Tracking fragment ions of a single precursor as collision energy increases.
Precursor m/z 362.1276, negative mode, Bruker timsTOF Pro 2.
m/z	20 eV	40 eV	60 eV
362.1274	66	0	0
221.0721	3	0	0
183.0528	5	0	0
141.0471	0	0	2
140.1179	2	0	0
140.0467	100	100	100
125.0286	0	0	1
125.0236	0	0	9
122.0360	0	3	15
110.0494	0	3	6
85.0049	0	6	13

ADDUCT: [M-H]-
FRAGMENTS: 140.0467 C5H6N3O2-; 122.0360 C5H4N3O-
FORMULA: C16H18FN5O4
SMILES: CCc1[nH]nc(C(=O)NCC(Cc2ccc(F)cc2)C(N)=O)c1[N+](=O)[O-]
